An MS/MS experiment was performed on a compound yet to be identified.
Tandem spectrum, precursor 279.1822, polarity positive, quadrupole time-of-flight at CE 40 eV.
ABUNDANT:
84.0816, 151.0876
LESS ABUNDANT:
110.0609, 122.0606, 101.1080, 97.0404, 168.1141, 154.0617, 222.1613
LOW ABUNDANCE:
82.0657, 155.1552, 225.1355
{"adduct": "[M+H]+", "formula": "C14H22N4O2", "smiles": "Cc1nonc1CC(=O)N1CCC(NC2CCC2)CC1"}
